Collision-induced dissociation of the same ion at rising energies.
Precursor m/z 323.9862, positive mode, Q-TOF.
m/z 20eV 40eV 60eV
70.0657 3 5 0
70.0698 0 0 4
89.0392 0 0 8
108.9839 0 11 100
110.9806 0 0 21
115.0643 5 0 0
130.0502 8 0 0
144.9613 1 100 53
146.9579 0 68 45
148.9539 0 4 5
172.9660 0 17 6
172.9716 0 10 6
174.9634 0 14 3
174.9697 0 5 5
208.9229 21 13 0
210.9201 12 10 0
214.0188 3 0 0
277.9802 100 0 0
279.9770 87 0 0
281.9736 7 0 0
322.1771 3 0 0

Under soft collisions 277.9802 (C10H10Cl2NO2S+) leads; under hard collisions 108.9839 (C6H2Cl+) leads.
Adduct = [M+H]+
Fragments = 277.9802 C10H10Cl2NO2S+; 208.9229 C6H3Cl2O2S+; 144.9613 C6H3Cl2+; 108.9839 C6H2Cl+
Formula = C11H11Cl2NO4S
Smiles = C=CCN(CC(=O)O)S(=O)(=O)c1cccc(Cl)c1Cl
